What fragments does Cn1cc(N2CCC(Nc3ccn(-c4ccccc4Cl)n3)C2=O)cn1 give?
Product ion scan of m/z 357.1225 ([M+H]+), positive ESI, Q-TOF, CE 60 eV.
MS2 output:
[83.061,6], [95.061,14], [108.056,25], [110.072,100], [111.000,11], [117.058,26], [131.062,16], [132.069,8], [136.052,8], [138.011,13], [142.053,7], [158.075,13], [170.072,7], [177.022,18], [178.030,9], [179.037,7], [184.087,8], [193.041,7], [220.064,46]
CCS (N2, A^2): 183.8
